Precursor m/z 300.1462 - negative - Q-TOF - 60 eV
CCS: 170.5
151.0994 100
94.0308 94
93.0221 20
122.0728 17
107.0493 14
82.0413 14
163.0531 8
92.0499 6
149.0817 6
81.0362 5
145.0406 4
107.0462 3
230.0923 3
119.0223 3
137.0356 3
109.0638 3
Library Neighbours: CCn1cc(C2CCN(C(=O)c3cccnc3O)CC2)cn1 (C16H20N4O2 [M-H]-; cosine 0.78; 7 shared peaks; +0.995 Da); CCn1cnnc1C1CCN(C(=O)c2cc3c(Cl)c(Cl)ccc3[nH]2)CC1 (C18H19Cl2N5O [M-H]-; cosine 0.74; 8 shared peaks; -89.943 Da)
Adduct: [M-H]-
Formula: C15H19N5O2
Smiles: CCn1cnnc1C1CCN(C(=O)c2cccnc2O)CC1
